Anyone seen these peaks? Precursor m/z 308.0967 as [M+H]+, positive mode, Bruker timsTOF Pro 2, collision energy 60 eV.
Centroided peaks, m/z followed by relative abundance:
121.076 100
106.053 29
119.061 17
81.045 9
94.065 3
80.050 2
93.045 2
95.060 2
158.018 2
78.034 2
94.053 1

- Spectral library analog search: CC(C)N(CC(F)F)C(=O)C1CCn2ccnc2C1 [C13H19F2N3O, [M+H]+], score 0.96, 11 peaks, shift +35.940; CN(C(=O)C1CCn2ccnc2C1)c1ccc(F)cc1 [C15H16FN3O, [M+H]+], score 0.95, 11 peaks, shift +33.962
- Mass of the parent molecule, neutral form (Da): 307.0888
- So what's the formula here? C15H15ClFN3O
- Best-matching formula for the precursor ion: C15H16ClFN3O+
- What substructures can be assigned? amide, benzene ring, imidazole, aryl fluoride, aryl chloride
- Output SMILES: CN(C(=O)C1CCn2ccnc2C1)c1ccc(F)c(Cl)c1
- What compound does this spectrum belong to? N-(3-chloro-4-fluorophenyl)-N-methyl-5H,6H,7H,8H-imidazo[1,2-a]pyridine-7-carboxamide
